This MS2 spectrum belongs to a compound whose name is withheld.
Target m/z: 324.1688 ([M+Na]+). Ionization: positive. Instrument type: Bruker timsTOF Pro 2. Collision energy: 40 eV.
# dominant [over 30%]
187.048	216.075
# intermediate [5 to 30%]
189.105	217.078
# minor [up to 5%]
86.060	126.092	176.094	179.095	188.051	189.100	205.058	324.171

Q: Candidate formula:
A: C17H23N3O2
Q: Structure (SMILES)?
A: Cc1nn(C)c(=O)c(C(=O)N2CC(C3CC3)C2C2CC2)c1C
